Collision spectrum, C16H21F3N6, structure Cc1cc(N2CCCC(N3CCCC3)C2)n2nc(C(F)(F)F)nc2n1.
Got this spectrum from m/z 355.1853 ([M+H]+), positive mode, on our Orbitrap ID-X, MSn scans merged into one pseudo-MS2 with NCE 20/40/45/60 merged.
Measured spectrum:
high: m/z 177.0384, 230.0649, 284.1120, 355.1854
mid: m/z 67.0541, 102.0150, 115.0102, 129.0259, 134.0349, 218.0649, 228.0693, 256.0805
